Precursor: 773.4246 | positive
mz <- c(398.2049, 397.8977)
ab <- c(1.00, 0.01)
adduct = [2M+Na]+
formula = C20H29N3O4
fragments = 398.2049 C20H29N3NaO4+
instrument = Bruker timsTOF Pro 2
collision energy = 40 eV
